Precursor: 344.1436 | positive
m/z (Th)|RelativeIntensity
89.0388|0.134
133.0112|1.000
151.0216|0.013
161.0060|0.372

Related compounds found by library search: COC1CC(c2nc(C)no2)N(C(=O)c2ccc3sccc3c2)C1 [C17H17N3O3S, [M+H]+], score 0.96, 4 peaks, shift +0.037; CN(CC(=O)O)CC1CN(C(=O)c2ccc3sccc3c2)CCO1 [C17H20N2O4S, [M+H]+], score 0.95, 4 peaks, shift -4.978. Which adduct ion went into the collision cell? [M+H]+. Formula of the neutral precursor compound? C18H21N3O2S. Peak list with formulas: 161.0060 C9H5OS+, 133.0112 C8H5S+. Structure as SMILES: O=C(c1ccc2sccc2c1)N1CCC(N2CCCNC2=O)CC1. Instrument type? Bruker timsTOF Pro 2. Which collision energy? 60 eV. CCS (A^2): 181.7.
